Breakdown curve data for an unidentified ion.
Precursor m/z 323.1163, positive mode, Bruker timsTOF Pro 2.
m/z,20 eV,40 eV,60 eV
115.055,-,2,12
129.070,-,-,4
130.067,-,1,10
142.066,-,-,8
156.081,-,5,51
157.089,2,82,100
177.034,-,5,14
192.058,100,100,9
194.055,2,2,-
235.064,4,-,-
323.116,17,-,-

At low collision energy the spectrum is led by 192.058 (C11H11ClN+); at high energy, 157.089 (C11H11N+) takes over.
Adduct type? [M+H]+
Which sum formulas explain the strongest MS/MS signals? 192.058 C11H11ClN+; 157.089 C11H11N+; 156.081 C11H10N+; 115.055 C9H7+
Formula: C16H19ClN2O3
Resolved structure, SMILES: Cn1cc(CCNC(=O)C2(O)CCOC2)c2ccc(Cl)cc21
